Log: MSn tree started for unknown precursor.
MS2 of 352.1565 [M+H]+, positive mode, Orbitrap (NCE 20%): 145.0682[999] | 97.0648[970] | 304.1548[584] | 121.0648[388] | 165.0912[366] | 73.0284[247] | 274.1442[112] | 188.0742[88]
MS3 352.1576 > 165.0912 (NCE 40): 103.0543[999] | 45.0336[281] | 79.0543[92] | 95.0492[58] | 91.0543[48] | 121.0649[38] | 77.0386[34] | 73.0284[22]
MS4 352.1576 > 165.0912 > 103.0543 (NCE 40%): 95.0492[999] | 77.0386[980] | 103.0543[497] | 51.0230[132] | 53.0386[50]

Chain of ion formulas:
C18H26NO4S+ -(C8H13NO2S)-> C10H13O2+ -(C2H6O2)-> C8H7+
What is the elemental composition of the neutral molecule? C18H25NO4S. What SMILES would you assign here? C1COC(C(=O)NCC2(SC)CCOCC2)C(c2ccccc2)O1. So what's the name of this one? rac-(2R,3R)-N-{[4-(methylsulfanyl)oxan-4-yl]methyl}-3-phenyl-1,4-dioxane-2-carboxamide.
